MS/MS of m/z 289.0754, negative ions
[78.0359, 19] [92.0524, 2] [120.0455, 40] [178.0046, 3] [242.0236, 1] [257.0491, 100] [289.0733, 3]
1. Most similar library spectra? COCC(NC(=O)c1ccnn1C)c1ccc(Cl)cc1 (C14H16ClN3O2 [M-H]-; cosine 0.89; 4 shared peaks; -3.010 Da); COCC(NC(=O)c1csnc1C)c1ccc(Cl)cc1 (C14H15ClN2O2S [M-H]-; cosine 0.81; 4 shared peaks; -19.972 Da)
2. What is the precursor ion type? [M-H]-
3. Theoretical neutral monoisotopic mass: 290.0822
4. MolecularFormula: C15H15ClN2O2
5. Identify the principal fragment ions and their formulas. 257.0491 C14H10ClN2O-, 120.0455 C7H6NO-, 78.0359 C5H4N-
6. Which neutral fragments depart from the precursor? CH4O (methanol) to 257.0491
7. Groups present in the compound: amide, methoxy, benzene ring, pyridine, aryl chloride
8. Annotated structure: c1ccc(C(=O)NC(COC)c2ccc(Cl)cc2)cn1
9. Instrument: Bruker timsTOF Pro 2
10. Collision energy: stepped 20/40/60 eV
11. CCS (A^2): 169.6
